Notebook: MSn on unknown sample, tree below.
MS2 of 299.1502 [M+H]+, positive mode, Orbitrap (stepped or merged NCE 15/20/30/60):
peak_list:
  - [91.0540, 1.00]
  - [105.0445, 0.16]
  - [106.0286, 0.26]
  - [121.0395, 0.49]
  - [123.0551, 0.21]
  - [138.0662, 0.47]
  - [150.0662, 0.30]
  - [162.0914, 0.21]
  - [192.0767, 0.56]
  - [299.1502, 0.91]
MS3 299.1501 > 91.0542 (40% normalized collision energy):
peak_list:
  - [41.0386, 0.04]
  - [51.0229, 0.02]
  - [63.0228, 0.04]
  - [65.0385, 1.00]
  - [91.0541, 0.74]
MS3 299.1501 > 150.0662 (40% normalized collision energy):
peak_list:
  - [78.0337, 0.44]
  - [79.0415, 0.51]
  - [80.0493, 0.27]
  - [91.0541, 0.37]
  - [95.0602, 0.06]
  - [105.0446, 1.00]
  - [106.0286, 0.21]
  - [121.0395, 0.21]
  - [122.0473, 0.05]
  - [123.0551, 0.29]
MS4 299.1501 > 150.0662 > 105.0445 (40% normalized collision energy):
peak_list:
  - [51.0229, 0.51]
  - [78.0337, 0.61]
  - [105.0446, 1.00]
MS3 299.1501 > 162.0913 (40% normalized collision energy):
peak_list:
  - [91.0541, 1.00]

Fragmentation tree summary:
C16H19N4O2+ -(C9H12N4O2)-> C7H7+
C16H19N4O2+ -(C9H11NO)-> C7H8N3O+ -(CH3NO)-> C6H5N2+
C16H19N4O2+ -(C6H7N3O)-> C10H12NO+
FORMULA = C16H18N4O2
NAME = Nialamide
SMILES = O=C(CCNNC(=O)c1ccncc1)NCc1ccccc1
